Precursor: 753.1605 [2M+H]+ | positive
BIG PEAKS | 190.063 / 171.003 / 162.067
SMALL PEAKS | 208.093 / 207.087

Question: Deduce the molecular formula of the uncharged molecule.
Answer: C17H17ClN4O2S
Question: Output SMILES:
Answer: Cc1[nH]c2ccnn2c(=O)c1CC(=O)NC1CCCc2sc(Cl)cc21
Question: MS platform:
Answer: Bruker timsTOF Pro 2
Question: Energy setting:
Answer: 60 eV
Question: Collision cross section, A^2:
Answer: 250.3
